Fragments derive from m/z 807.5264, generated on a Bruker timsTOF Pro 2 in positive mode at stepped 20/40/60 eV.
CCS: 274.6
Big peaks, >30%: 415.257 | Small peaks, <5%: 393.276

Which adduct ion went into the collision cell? [2M+Na]+. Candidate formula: C22H36N2O4. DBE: 6.
